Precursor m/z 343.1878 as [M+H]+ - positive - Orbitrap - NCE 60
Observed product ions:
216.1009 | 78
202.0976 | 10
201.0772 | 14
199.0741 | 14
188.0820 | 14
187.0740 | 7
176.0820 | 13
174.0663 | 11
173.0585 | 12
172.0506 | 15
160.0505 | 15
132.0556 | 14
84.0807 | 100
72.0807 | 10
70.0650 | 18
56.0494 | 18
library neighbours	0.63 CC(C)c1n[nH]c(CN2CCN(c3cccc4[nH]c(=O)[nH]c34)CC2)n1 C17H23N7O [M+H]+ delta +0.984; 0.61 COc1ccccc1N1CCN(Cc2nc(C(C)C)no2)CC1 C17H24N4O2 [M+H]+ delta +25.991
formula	C17H22N6O2
fragments	172.0506 C9H6N3O+, 160.0505 C8H6N3O+, 84.0807 C5H10N+, 70.0650 C4H8N+, 56.0494 C3H6N+
groups	tertiary amine; aniline nitrogen; benzene ring; piperazine; imidazole
smiles	c1(C(C)N2CCN(c3cccc4[nH]c(=O)[nH]c34)CC2)nc(CC)no1
